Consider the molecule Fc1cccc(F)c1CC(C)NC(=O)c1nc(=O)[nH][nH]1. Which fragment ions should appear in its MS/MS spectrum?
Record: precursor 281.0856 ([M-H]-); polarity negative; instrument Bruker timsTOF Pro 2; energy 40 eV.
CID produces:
mz,intensity
67.0289,7
84.0205,26
107.0300,9
127.0360,100
134.0404,11
134.0427,6
150.0699,13
